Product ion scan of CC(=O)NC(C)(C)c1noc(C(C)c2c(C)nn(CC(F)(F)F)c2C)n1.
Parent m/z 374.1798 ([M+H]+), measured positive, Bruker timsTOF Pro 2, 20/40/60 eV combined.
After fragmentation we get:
{205.0954, 100} <C9H12F3N2+>
{374.1808, 25} <C16H23F3N5O2+>
{315.1436, 23} <C14H18F3N4O+>
{332.1698, 9} <C14H21F3N5O+>
{100.0763, 7} <C5H10NO+>
{135.0921, 6} <C8H11N2+>
{275.1120, 4} <C11H14F3N4O+>
{124.0374, 3}
Collision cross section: 182.4
